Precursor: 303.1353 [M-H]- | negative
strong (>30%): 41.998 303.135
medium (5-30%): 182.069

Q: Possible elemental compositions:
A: C16H20N2O4 (+0.9 ppm), C17H16N6 (-3.5 ppm), C19H19F3 (-4.3 ppm); 15 CHNOPSFCl formulas within 5 ppm
Q: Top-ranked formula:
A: C16H20N2O4
Q: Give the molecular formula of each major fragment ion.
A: 182.069 C8H10N2O3-, 41.998 CNO-
Q: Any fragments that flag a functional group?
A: 41.998 = cyanate
Q: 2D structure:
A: c1cc(CC2NC(=O)N(C3CCOC3C)C2=O)cc(OC)c1
Q: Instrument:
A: Orbitrap ID-X
Q: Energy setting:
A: 20% (normalized)
